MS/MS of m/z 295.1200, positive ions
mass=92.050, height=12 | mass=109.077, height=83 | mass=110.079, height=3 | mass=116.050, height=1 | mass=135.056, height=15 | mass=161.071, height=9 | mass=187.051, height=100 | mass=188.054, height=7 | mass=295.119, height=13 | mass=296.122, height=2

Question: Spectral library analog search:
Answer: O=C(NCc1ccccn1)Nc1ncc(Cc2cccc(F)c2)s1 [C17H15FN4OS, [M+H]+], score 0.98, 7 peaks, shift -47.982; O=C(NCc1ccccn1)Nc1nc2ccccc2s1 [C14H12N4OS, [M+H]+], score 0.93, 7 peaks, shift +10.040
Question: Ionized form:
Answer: [M+H]+
Question: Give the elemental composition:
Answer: C16H14N4O2
Question: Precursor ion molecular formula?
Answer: C16H15N4O2+
Question: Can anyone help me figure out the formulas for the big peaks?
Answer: 187.051 C10H7N2O2+; 161.071 C9H9N2O+; 135.056 C7H7N2O+; 109.077 C6H9N2+; 92.050 C6H6N+
Question: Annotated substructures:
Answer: urea; benzene ring; pyridine
Question: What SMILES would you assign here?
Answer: O=C(NCc1ccccn1)Nc1cc(-c2ccccc2)on1
Question: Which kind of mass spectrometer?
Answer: Bruker timsTOF Pro 2
Question: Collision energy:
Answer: 20 eV
Question: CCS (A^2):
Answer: 172.8
